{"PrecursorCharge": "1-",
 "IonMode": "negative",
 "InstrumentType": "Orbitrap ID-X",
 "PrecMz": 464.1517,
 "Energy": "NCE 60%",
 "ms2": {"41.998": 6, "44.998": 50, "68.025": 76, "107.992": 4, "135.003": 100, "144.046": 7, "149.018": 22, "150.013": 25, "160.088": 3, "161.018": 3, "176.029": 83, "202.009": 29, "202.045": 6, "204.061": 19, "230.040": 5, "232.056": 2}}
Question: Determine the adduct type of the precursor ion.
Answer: [M+HCOO]-
Question: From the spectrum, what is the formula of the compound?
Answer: C21H21N7OS
Question: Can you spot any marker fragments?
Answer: 41.998 = cyanate
Question: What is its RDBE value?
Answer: 15
Question: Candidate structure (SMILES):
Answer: O=C(NCc1cccc(Cn2cncn2)c1)C1CCCN1c1ncnc2sccc12
